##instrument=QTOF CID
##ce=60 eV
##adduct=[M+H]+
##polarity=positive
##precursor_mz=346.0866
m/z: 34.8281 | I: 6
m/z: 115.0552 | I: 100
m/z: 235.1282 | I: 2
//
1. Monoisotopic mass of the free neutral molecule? 345.0783
2. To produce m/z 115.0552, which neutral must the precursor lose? C7H9N3O4S
3. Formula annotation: C16H15N3O4S
4. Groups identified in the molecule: sulfonamide, benzene ring, furan
5. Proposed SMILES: O=S(=O)(NCc1noc(-c2ccco2)n1)C1CC1c1ccccc1
6. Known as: rac-(1R,2S)-N-{[5-(furan-2-yl)-1,2,4-oxadiazol-3-yl]methyl}-2-phenylcyclopropane-1-sulfonamide
